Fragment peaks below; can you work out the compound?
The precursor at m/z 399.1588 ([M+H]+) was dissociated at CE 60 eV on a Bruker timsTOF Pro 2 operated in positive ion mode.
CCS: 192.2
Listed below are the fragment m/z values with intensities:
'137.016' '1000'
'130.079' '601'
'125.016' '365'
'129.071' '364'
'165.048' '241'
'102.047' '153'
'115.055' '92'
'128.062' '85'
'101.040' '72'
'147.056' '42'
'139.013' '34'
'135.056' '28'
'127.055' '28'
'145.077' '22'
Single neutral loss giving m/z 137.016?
C13H18N4O2
Key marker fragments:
125.016 = chlorobenzyl
What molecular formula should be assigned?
C21H23ClN4O2
Sum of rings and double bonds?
12
Does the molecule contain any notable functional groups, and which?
amide, aniline nitrogen, benzene ring, pyridine, piperazine, aryl chloride
Propose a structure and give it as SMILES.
NC(=O)c1cccnc1N1CCN(C(=O)C2(c3ccc(Cl)cc3)CCC2)CC1
